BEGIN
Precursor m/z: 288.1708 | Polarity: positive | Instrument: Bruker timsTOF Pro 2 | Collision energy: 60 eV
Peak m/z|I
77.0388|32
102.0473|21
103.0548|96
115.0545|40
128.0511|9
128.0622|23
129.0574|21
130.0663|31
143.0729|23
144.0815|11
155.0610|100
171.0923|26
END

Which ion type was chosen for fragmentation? [M+H]+. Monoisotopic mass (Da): 287.1634. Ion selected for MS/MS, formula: C16H22N3O2+. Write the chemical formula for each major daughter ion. 171.0923 C11H11N2+; 155.0610 C10H7N2+; 144.0815 C10H10N+; 143.0729 C10H9N+; 130.0663 C9H8N+; 129.0574 C9H7N+; 128.0511 C9H6N+; 77.0388 C6H5+. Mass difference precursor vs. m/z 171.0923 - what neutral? C5H11NO2. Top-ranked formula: C16H21N3O2. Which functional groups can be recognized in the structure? alcohol, secondary amine, benzene ring, pyrazole. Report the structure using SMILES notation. Cn1cc(-c2cccc(CNC3(CO)CCOC3)c2)cn1.
